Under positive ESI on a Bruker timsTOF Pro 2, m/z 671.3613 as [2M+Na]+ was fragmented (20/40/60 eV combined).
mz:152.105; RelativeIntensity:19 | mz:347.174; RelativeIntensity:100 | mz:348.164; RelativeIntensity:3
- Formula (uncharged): C17H25FN2O3
- Assign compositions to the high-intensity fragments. 152.105 C7H15NNaO+
- Functional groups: alcohol, methoxy, urea, benzene ring, pyrrolidine, aryl fluoride
- SMILES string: COc1cc(CCNC(=O)N2CCCC2C(C)(C)O)ccc1F
